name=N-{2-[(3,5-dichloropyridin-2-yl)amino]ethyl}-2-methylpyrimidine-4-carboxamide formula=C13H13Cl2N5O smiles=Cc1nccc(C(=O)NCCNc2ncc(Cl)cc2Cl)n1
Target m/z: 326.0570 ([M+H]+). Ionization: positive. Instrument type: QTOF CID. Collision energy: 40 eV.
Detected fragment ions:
Minor: [95.060 [C5H7N2+]	136.087 [C7H10N3+]	145.956 [C5H2Cl2N+]	161.988	162.984 [C5H5Cl2N2+]	186.983 [C7H5Cl2N2+]]
Moderate: [121.040 [C6H5N2O+]	146.072 [C8H8N3+]	153.022 [C7H6ClN2+]]
Major: [93.045 [C5H5N2+]	120.056 [C6H6N3+]	164.082 [C8H10N3O+]	188.999 [C7H7Cl2N2+]]
CCS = 173.9
